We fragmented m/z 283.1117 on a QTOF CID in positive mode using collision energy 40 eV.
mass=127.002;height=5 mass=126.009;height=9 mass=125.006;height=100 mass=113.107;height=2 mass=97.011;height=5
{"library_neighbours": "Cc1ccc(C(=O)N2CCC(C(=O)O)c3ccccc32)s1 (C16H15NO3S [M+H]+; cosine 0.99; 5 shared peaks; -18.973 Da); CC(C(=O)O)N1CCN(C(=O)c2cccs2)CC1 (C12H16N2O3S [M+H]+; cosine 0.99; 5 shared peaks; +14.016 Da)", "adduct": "[M+H]+", "formula": "C13H18N2O3S", "fragments": "125.006 C6H5OS+; 97.011 C5H5S+", "groups": "carboxylic acid; amide; tertiary amine; piperazine; thiophene", "smiles": "Cc1ccc(C(=O)N2CCN(C(C)C(=O)O)CC2)s1"}
